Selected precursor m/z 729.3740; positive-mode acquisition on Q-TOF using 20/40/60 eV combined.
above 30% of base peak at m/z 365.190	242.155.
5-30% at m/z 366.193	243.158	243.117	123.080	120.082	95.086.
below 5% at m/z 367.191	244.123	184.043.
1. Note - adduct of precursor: [2M+H]+
2. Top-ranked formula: C19H28N2O3S
3. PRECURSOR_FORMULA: C38H57N4O6S2+
4. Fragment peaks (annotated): 242.155 C16H20NO+, 123.080 C8H11O+, 120.082 C8H10N+, 95.086 C7H11+
5. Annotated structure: CC(C)NS(=O)(=O)Cc1ccccc1CNC(=O)C1CC2CCC1C2
